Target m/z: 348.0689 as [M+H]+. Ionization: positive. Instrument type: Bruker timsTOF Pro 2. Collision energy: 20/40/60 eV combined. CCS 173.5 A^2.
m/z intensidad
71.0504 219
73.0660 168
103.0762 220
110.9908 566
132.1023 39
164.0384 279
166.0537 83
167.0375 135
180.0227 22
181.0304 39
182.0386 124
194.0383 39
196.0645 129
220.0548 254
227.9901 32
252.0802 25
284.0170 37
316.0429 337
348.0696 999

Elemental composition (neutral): C12H17N3O5S2. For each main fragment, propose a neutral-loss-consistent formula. 316.0429 C11H14N3O4S2+; 196.0645 C6H14NO4S+; 182.0386 C7H8N3OS+; 167.0375 C5H11O4S+; 164.0384 C5H10NO3S+; 103.0762 C5H11O2+; 73.0660 C4H9O+; 71.0504 C4H7O+. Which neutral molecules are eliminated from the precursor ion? CH4O (methanol) to 316.0429. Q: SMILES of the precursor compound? COCC(COC)S(=O)(=O)NCc1noc(-c2cccs2)n1.
